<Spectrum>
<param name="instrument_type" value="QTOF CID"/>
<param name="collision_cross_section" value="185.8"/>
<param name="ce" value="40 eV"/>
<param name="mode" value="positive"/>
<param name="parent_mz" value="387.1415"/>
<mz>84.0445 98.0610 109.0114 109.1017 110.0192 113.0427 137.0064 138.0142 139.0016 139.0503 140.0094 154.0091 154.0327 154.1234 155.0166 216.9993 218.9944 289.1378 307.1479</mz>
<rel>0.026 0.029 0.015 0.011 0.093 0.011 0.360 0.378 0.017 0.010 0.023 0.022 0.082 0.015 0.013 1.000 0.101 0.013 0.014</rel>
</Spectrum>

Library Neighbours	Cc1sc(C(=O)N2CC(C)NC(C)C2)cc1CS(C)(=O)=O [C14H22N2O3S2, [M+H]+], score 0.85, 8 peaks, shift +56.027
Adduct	[M+H]+
Candidate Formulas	C19H21F3O5 (+0.3 ppm), C17H26N2O4S2 (+2.1 ppm), C17H27ClN4S2 (-6.1 ppm); 135 CHNOPSFCl formulas within 10 ppm
Formula	C17H26N2O4S2
Precursor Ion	C17H27N2O4S2+
Fragments	216.9993 C8H9O3S2+; 154.0327 C7H8NOS+; 138.0142 C7H6OS+; 137.0064 C7H5OS+; 110.0192 C6H6S+
Groups	amide, lactam, sulfone, thiophene
Smiles	Cc1sc(C(=O)NC2CCC(=O)NC2C(C)(C)C)cc1CS(C)(=O)=O
